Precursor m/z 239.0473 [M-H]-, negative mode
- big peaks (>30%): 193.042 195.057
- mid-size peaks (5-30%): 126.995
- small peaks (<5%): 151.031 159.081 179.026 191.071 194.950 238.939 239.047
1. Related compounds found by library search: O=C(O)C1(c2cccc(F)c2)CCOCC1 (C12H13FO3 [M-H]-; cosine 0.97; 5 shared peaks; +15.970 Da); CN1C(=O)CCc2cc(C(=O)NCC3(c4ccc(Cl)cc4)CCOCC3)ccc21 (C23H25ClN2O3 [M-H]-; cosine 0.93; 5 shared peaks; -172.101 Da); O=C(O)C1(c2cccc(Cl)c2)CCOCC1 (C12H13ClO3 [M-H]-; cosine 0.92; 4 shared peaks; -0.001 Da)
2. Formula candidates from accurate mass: C7H14Cl2N4O (+0.5 ppm), C12H13ClO3 (-3.1 ppm), C5H10ClFN6O2 (+3.3 ppm); 9 CHNOPSFCl formulas within 5 ppm
3. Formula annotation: C12H13ClO3
4. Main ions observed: 195.057 C11H12ClO-, 193.042 C11H10ClO-, 191.071 C11H11O3-, 179.026 C10H8ClO-
5. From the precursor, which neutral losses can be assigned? CO2 (carbon dioxide) to 195.057, CH2O2 (formic acid (or H2O + CO)) to 193.042
6. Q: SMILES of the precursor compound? O=C(O)C1(c2ccc(Cl)cc2)CCOCC1
7. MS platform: Orbitrap ID-X
8. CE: NCE 15
